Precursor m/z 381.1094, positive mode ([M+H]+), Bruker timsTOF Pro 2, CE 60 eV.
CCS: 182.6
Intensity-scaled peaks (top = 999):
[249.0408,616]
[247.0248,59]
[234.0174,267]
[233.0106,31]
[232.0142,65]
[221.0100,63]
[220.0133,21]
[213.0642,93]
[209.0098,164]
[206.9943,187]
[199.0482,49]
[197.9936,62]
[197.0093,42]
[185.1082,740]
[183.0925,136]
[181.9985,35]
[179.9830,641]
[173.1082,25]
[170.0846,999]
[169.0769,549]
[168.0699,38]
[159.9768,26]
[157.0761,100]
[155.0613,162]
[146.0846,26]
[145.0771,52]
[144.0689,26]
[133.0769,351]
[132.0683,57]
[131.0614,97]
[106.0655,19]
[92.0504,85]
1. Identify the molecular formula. C18H16ClF3N4
2. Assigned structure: Cn1c(C2CCCN2c2ncc(C(F)(F)F)cc2Cl)nc2ccccc21
